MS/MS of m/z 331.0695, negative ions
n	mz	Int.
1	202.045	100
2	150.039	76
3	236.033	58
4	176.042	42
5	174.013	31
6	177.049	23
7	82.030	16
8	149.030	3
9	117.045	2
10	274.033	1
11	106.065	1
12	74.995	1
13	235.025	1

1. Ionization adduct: [M-H]-
2. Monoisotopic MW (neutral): 332.0766
3. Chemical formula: C15H16N4OS2
4. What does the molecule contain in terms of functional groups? thioether, thiophene, pyrimidine
5. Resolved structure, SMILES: Cc1cc(CSc2nc(N)c3c4c(sc3n2)CCCC4)no1
6. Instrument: Bruker timsTOF Pro 2
7. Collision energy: 40 eV
8. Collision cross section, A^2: 180.5
